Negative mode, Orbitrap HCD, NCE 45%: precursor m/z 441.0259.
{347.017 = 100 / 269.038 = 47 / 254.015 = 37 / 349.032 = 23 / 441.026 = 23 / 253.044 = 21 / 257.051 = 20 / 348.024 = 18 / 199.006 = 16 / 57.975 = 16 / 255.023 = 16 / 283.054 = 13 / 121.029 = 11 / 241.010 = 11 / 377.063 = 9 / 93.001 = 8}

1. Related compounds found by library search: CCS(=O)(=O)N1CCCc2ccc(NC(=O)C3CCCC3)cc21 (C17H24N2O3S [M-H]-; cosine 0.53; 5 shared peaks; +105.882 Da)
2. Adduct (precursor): [M-H]-
3. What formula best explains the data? C17H18N2O6S3
4. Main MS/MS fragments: 349.032 C15H13N2O4S2-; 348.024 C15H12N2O4S2-; 347.017 C15H11N2O4S2-; 241.010 C9H9N2O2S2-; 199.006 C8H7O4S-; 121.029 C7H5O2-; 93.001 C2H5O2S-
5. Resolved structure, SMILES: CCS(=O)(=O)c1nc2ccc(NS(=O)(=O)c3cc(OC)ccc3OC)cc2s1
6. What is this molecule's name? N-[2-(ETHANESULFONYL)-1,3-BENZOTHIAZOL-6-YL]-2,5-DIMETHOXYBENZENE-1-SULFONAMIDE
